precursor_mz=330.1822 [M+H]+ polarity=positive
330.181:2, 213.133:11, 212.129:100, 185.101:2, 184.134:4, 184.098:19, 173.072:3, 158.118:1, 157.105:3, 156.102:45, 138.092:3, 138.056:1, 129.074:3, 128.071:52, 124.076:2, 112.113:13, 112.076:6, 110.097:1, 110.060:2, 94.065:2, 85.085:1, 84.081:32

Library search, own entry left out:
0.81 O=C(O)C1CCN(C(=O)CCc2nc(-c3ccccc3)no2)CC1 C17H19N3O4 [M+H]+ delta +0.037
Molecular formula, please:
C18H23N3O3
Fragment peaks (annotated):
212.129 C11H18NO3+, 184.134 C10H18NO2+, 184.098 C9H14NO3+, 156.102 C8H14NO2+, 128.071 C6H10NO2+, 112.113 C7H14N+, 112.076 C6H10NO+, 84.081 C5H10N+
Output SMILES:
CCOC(=O)C1CCCN(C(=O)CCn2cnc3ccccc32)C1
Instrument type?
Bruker timsTOF Pro 2
Energy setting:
40 eV
CCS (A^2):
175.5
